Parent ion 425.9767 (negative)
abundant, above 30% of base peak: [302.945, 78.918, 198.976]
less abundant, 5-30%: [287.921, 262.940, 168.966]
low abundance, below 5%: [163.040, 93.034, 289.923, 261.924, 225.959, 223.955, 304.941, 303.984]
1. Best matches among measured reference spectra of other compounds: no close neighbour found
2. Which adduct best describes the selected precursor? [M-H]-
3. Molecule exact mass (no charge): 426.9838
4. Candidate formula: C15H14BrN3O5S
5. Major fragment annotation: 262.940 C8H8BrO3S-, 198.976 C8H8BrO-, 168.966 C7H6Br-, 78.918 Br-
6. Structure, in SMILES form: c1(OC)cc(C)c(Br)cc1S(=O)(=O)Nc1nnc(-c2ccoc2C)o1
7. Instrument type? Bruker timsTOF Pro 2
8. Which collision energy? 40 eV
9. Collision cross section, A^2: 185.2
